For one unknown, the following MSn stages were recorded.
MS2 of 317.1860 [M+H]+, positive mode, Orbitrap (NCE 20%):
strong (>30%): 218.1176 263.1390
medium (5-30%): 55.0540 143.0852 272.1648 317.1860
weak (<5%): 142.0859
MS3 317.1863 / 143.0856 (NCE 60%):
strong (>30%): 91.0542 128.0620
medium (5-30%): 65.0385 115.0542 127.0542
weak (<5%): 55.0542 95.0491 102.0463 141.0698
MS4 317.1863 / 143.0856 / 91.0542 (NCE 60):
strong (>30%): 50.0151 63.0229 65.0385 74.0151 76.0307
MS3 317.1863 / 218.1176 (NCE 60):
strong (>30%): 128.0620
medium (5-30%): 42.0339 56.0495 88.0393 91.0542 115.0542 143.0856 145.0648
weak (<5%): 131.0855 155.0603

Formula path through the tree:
C18H25N2O3+, minus C7H14N2O3 gives C11H11+, minus C4H4 gives C7H7+
C18H25N2O3+, minus C5H9NO gives C13H16NO2+
- Identify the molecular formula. C18H24N2O3
- Which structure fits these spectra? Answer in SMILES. NC(=O)C1(c2ccccc2)CCN(C(=O)COCC2CC2)CC1
- Library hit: 1-[2-(cyclopropylmethoxy)acetyl]-4-phenylpiperidine-4-carboxamide
